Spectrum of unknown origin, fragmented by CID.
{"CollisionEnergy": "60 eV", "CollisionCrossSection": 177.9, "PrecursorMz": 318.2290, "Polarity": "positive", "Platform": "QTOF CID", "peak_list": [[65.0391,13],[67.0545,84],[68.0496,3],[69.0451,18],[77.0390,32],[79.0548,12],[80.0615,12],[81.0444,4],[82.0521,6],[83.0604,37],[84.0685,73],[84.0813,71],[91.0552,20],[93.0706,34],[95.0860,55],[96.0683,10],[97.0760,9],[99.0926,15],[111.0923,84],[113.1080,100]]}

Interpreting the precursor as [M+H]+ gives M = 318.2290 - 1.0073, i.e. 317.2217 Da.
10 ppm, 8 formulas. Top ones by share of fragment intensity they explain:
C17H27N5O +0.5 ppm, 100%
C14H28FN5O2 -3.1 ppm, 93%
C15H32N3O2P -4.7 ppm, 93%
C16H32ClN3O -5.3 ppm, 83%
C17H32FNOS +9.0 ppm, 41%
The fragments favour C17H27N5O (+0.5 ppm; RDBE 7).
Top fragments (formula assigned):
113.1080 C6H13N2+, loss of C11H15N3O
111.0923 C6H11N2+, loss of C11H17N3O
95.0860 C7H11+, loss of C10H17N5O
93.0706 C7H9+, loss of C10H19N5O
84.0813 C5H10N+, loss of C12H18N4O
84.0685 C4H8N2+, loss of C13H20N3O
83.0604 C4H7N2+, loss of C13H21N3O
77.0390 C6H5+, loss of C11H23N5O
67.0545 C5H7+, loss of C12H21N5O
Verdict: N-(dicyclopropylmethyl)-4-ethyl-3-(1H-imidazol-2-yl)piperazine-1-carboxamide, formula C17H27N5O, SMILES CCN1CCN(C(=O)NC(C2CC2)C2CC2)CC1c1ncc[nH]1.
Any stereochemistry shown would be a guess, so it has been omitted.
